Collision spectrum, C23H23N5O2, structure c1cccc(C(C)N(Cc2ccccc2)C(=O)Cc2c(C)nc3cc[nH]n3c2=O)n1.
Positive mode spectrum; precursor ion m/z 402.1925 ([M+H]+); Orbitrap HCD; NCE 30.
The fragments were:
      m/e       int annotation
  91.0542        22     C7H7+
 106.0651        30    C7H8N+
 108.0807         3   C7H10N+
 149.0707         2  C8H9N2O+
 162.0662        58  C8H8N3O+
 190.0611        43 C9H8N3O2+
 213.1386       100 C14H17N2+
 252.1130        27
 280.1083         9 C16H14N3O2+
